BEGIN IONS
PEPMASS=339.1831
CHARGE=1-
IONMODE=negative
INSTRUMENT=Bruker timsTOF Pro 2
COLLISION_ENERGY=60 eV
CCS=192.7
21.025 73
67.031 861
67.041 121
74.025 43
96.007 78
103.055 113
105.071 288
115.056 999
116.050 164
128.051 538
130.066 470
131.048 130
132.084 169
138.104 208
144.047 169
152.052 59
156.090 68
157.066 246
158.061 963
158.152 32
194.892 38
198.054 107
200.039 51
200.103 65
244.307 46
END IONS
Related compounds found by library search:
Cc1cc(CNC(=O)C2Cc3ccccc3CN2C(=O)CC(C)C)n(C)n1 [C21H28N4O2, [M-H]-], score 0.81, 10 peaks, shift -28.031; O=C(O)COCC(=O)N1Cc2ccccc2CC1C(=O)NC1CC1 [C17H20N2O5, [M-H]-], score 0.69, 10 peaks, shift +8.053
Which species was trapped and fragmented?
[M-H]-
Neutral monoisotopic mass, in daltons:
340.1899
Elemental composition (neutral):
C19H24N4O2
Structure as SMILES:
CC(=O)N1Cc2ccccc2CC1C(=O)NCC(C)Cn1cccn1
Substance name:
(3S)-2-acetyl-N-[2-methyl-3-(1H-pyrazol-1-yl)propyl]-1,2,3,4-tetrahydroisoquinoline-3-carboxamide
